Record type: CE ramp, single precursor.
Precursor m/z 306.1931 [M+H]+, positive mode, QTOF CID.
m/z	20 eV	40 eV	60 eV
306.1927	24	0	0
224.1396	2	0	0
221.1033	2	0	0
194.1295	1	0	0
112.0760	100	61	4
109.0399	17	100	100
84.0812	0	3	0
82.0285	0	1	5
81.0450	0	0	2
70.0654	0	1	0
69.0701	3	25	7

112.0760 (C6H10NO+) rules the low-energy spectrum, and 109.0399 (C5H5N2O+) rules the high-energy one.
Question: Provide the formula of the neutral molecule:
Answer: C15H23N5O2
Question: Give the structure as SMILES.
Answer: C1CCN(C(=O)N2CCN(C(=O)c3cnn(C)c3)CC2)CC1
